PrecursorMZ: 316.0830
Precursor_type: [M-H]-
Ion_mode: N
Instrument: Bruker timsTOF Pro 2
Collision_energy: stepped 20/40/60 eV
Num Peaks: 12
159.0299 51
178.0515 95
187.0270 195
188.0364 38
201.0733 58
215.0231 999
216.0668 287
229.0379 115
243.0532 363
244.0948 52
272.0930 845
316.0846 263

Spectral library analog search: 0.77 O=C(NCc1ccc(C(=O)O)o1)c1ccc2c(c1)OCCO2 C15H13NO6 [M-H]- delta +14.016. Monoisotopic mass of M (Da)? 317.0899. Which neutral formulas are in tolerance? C16H15NO6 (+1.1 ppm), C14H17F2NO3S (+1.8 ppm), C17H16FNO2S (+5.4 ppm), C12H14F3N5S (-6.1 ppm), C15H16N3O3P (-8.4 ppm); 57 CHNOPSFCl formulas within 10 ppm. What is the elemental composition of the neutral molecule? C16H15NO6. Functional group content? carboxylic acid, amide, benzene ring, furan. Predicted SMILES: Cc1oc(CNC(=O)c2ccc3c(c2)OCCO3)cc1C(=O)O.
